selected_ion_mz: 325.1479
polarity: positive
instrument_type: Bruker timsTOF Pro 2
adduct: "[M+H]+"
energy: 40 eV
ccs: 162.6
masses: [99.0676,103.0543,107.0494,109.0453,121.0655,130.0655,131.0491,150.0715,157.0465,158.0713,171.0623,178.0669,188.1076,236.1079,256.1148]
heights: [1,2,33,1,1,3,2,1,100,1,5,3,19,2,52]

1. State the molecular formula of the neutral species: C15H18F2N4O2
2. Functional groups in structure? amide, benzene ring
3. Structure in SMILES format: CC(Cn1cncn1)NC(=O)CCc1ccc(OC(F)F)cc1
